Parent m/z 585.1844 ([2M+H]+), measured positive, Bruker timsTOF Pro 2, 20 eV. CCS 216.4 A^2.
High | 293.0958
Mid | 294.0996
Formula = C14H16N2O3S
Rdbe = 8
